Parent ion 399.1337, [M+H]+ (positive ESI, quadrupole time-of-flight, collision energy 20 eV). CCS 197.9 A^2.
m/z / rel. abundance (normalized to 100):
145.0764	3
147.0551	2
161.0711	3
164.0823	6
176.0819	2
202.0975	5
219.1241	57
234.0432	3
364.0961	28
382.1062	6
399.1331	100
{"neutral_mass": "398.1258", "precursor_ion": "C19H20ClN6O2+", "fragments": "382.1062 C19H17ClN5O2+; 364.0961 C19H15ClN5O+; 219.1241 C11H15N4O+; 202.0975 C11H12N3O+; 164.0823 C8H10N3O+", "neutral_losses": "H3N (ammonia) to 382.1062", "formula": "C19H19ClN6O2", "rdbe": "13", "groups": "amide, tertiary amine, aniline nitrogen, benzene ring, pyridine, piperazine, pyrimidine", "smiles": "NC(=O)c1cccnc1N1CCN(Cc2nc3ccc(Cl)cc3c(=O)[nH]2)CC1"}
